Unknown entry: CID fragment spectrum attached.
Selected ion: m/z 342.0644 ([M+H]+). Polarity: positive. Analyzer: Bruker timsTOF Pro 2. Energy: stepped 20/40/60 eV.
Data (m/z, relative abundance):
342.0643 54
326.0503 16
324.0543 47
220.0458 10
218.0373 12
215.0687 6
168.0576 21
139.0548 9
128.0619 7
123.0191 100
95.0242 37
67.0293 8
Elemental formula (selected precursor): C17H13ClN3O3+. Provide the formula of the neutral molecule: C17H12ClN3O3. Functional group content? amide; benzene ring; aryl chloride. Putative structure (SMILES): O=C(Nc1ccc(Oc2cccc(Cl)c2)cc1)c1ccc(=O)[nH]n1.
